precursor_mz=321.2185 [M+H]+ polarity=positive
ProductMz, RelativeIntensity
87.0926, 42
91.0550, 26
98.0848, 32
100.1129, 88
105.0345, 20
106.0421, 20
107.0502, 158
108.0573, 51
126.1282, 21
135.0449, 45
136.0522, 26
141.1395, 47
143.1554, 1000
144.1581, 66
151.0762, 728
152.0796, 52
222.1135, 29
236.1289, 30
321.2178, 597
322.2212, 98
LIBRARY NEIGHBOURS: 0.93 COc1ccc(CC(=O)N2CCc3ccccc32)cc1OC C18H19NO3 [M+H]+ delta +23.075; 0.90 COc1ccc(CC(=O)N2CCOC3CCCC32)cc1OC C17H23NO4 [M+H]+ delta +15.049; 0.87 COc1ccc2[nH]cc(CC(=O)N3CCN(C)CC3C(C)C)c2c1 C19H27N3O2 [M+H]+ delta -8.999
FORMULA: C18H28N2O3
DIAGNOSTIC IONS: 107.0502 = hydroxybenzyl; 91.0550 = benzyl/tropylium
SMILES: COc1ccc(CC(=O)N2CCN(C)CC2C(C)C)cc1OC
NAME: 2-(3,4-dimethoxyphenyl)-1-[4-methyl-2-(propan-2-yl)piperazin-1-yl]ethan-1-one
INSTRUMENT: Bruker timsTOF Pro 2
COLLISION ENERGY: 20/40/60 eV combined
CCS: 178.1
